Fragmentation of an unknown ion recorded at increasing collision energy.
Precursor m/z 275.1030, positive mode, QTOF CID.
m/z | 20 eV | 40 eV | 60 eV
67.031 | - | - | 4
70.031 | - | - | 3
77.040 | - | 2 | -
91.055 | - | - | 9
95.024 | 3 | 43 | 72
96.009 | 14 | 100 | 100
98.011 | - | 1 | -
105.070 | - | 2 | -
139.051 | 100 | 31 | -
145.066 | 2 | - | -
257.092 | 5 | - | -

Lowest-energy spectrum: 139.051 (C6H7N2O2+) on top. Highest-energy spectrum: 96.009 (C4H2NO2+) on top.
Question: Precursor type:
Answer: [M+H]+
Question: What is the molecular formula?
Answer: C14H14N2O4
Question: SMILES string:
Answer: O=C(c1cocn1)N1CCOc2ccccc2C1CO
